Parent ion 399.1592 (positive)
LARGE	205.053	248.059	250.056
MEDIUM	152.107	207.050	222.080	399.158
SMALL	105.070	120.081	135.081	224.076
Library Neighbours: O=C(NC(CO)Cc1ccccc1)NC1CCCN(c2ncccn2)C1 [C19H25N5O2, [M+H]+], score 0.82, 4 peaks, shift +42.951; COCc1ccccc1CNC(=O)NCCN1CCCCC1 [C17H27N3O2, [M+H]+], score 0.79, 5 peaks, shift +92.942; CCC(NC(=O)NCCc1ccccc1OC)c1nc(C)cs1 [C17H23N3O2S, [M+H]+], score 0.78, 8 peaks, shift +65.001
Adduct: [M+H]+
Candidate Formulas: C21H23ClN4O2 (+2.4 ppm), C16H24Cl2N8 (+4.6 ppm), C11H26F4N6OS2 (-6.6 ppm), C10H25ClF2N6O6 (+6.8 ppm); 135 CHNOPSFCl formulas within 10 ppm
Formula: C21H23ClN4O2
Precursor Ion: C21H24ClN4O2+
Fragments: 248.059 C12H11ClN3O+; 222.080 C11H13ClN3+; 205.053 C11H10ClN2+; 152.107 C9H14NO+
Rdbe: 12
Name: 1-[(4-chlorophenyl)(1-methyl-1H-imidazol-2-yl)methyl]-3-{[2-(methoxymethyl)phenyl]methyl}urea
Smiles: COCc1ccccc1CNC(=O)NC(c1ccc(Cl)cc1)c1nccn1C
Instrument: Bruker timsTOF Pro 2
Collision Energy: 20 eV
Ccs: 189.6
